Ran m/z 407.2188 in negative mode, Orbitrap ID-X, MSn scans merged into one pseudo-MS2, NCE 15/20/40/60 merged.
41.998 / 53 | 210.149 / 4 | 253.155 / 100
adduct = [M+HCOO]-
neutral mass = 362.2206
candidate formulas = C20H30N2O4 (+0.1 ppm), C15H31ClN6O2 (+2.5 ppm), C17H31FN2O5 (-3.0 ppm); 18 CHNOPSFCl formulas within 5 ppm
formula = C20H30N2O4
fragments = 253.155 C13H21N2O3-; 210.149 C12H20NO2-; 41.998 CNO-
smiles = CCCCC(C=O)NC(=O)C(CC(C)C)NC(=O)OCc1ccccc1
name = calpeptin
